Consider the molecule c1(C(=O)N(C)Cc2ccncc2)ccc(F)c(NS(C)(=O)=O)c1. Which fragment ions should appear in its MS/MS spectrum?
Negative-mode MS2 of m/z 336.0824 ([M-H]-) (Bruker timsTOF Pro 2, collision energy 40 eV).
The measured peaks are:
mass = [76.972, 89.027, 109.033, 117.021, 132.032, 136.020, 145.040, 147.057, 243.082, 256.089, 257.097, 336.082];
I = [15, 31, 28, 26, 40, 29, 31, 100, 65, 20, 94, 37];
